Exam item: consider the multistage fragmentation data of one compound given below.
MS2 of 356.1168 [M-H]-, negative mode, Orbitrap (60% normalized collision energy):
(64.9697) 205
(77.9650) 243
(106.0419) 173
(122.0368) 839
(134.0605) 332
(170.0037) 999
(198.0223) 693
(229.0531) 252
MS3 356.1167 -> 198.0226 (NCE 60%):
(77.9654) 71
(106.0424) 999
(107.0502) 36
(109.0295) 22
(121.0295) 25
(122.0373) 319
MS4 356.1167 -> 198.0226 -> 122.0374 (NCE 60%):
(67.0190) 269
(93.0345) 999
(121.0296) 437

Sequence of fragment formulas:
C16H22NO6S- -(C8H14O3)-> C8H8NO3S-
1. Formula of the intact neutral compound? C16H23NO6S
2. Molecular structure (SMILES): COCCOc1ccc(S(=O)(=O)N2CCCC(C(=O)O)C2)cc1C
